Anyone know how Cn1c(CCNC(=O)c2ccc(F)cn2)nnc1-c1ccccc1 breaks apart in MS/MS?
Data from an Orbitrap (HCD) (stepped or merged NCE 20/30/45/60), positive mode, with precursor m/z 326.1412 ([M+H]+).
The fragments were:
S, 30-100%: 186.1026 [C11H12N3+],326.1408 [C17H17FN5O+]. M, 5-30%: 68.0495,118.0652. W, 0-5%: 104.0496.
